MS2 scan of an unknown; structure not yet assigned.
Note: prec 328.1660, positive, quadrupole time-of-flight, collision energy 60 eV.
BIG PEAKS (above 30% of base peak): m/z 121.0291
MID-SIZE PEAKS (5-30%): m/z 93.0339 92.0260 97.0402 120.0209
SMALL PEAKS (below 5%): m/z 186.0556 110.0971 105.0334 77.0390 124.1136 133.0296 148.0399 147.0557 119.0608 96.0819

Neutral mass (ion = [M+H]+): 328.1660 - 1.0073 = 327.1587 Da.
My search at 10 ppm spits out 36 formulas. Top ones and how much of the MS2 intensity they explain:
C11H21N9OS -0.8 ppm, 100%
C18H21N3O3 +1.3 ppm, 100%
C15H22FN3O4 -2.2 ppm, 100%
Equal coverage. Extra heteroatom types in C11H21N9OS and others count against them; C18H21N3O3 stands (+1.3 ppm, RDBE 10).
Fragment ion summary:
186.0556 C11H8NO2+, loss of C7H14N2O
121.0291 C7H5O2+, loss of C11H17N3O
97.0402 C4H5N2O+, loss of C14H17NO2
93.0339 C6H5O+, loss of C12H17N3O2
Fragment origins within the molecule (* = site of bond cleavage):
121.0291 *Oc1ccccc1C(*)=O
97.0402 *Cc1noc(C)n1
93.0339 *Oc1ccccc1*
So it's Cc1nc(COc2ccccc2C(=O)N2CC3CCCC3C2)no1, which fits C18H21N3O3.
